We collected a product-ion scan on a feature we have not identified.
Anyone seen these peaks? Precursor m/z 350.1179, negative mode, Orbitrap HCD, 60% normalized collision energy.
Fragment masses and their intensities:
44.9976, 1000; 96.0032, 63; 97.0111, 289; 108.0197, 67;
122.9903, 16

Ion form [M+HCOO]-; neutral M computed as 350.1179 - 44.9982 = 305.1197.
Considering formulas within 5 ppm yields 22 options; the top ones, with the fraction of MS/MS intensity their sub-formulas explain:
C15H19N3O2S -0.3 ppm, 100%
C10H20ClN7S +2.5 ppm, 100%
C8H19N9S2 -2.6 ppm, 100%
C12H17F2N3O4 +3.2 ppm, 100%
C10H14F3N7O -4.9 ppm, 100%
Although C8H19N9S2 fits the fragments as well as C15H19N3O2S does, the formula is C15H19N3O2S (-0.3 ppm, RDBE 8).
Fragment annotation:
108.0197 C4H2N3O-, loss of C12H18O3S
97.0111 C5H5S-, loss of C11H15N3O4
96.0032 C5H4S-, loss of C11H16N3O4
Annotation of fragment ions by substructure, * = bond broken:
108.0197 *C(=O)Nc1cnn(*)c1
97.0111 *Cc1cccs1
96.0032 *Cc1cccs1
Hence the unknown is O=C(Cc1cccs1)Nc1cnn(CC2CCOCC2)c1, corresponding to C15H19N3O2S.
